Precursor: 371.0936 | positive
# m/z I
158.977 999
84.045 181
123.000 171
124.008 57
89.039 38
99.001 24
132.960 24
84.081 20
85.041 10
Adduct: [M+H]+. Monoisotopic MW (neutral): 370.0851. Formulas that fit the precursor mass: C11H17F2N4O6P (+2.6 ppm), C14H11FN10S (-2.6 ppm), C17H20Cl2N2O3 (+3.3 ppm), C15H21F3O3S2 (-5.7 ppm), C20H16ClFN2O2 (-5.7 ppm); 154 CHNOPSFCl formulas within 10 ppm. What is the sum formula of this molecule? C17H20Cl2N2O3. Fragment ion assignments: 158.977 C7H5Cl2+, 124.008 C7H5Cl+, 123.000 C7H4Cl+, 89.039 C7H5+, 84.045 C4H6NO+. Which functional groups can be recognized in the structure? amide; lactam; benzene ring; piperidine; aryl chloride. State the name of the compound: 5-{4-[(3,4-dichlorophenyl)methoxy]piperidine-1-carbonyl}pyrrolidin-2-one. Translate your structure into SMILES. O=C1CCC(C(=O)N2CCC(OCc3ccc(Cl)c(Cl)c3)CC2)N1. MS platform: Bruker timsTOF Pro 2. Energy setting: 60 eV. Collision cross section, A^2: 185.9.
